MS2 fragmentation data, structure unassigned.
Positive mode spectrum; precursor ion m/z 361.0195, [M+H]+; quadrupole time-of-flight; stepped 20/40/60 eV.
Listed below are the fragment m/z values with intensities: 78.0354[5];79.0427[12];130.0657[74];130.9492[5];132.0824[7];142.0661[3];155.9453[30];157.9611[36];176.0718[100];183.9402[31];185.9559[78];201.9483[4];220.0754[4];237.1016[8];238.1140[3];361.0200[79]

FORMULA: C16H13BrN2O3
SMILES: O=C(O)C1Cc2ccccc2CN1C(=O)c1cncc(Br)c1
